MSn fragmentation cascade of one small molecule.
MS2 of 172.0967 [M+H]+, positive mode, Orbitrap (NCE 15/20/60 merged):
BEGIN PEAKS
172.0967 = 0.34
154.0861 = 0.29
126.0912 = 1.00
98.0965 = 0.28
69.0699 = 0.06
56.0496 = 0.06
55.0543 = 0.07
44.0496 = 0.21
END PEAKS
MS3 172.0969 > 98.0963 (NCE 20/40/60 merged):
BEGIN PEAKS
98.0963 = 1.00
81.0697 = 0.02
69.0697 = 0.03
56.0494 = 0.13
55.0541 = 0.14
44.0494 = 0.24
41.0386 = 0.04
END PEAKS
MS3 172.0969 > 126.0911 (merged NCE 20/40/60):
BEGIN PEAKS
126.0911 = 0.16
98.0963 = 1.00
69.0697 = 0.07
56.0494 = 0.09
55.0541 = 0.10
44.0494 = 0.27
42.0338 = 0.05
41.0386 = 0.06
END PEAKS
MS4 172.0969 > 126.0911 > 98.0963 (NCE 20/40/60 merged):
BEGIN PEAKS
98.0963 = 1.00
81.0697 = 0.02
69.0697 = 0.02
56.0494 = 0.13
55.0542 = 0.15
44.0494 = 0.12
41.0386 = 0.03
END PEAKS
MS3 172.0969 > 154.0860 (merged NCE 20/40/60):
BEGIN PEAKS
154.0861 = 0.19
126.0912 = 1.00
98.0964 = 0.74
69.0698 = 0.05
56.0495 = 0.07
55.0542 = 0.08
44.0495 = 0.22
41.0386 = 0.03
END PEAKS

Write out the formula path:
C8H14NO3+ -(C2H2O3)-> C6H12N+
C8H14NO3+ -(CH2O2)-> C7H12NO+ -(CO)-> C6H12N+
C8H14NO3+ -(H2O)-> C8H12NO2+
{"formula": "C8H13NO3", "smiles": "O=C(O)CN1CCCCCC1=O"}
